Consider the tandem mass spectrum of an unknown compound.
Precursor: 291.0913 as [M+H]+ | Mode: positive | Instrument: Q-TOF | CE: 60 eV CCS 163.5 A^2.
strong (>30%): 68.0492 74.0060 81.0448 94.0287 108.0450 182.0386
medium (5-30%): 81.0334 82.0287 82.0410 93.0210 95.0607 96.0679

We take [M+H]+, so the intact neutral weighs 291.0913 - 1.0073 = 290.0840 Da.
48 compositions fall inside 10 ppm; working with C13H14N4O2S (+1.0 ppm; RDBE 9).
Interpreting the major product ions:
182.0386 C7H8N3OS+, loss of C6H7NO
108.0450 C6H6NO+, loss of C7H9N3OS
94.0287 C5H4NO+, loss of C8H11N3OS
82.0410 C3H4N3+, loss of C10H11NO2S
82.0287 C4H4NO+, loss of C9H11N3OS
81.0334 C5H5O+, loss of C8H10N4OS
68.0492 C4H6N+, loss of C9H9N3O2S
Q: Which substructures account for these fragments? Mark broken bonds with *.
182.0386 *Sc1nnc(-c2ccco2)n1C
108.0450 *Cc1c(C)noc1C
94.0287 *c1c(C)noc1C
82.0410 *c1nnc(*)n1C
It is 3-{[(3,5-dimethyl-1,2-oxazol-4-yl)methyl]sulfanyl}-5-(furan-2-yl)-4-methyl-4H-1,2,4-triazole, C13H14N4O2S; SMILES string Cc1noc(C)c1CSc1nnc(-c2ccco2)n1C.
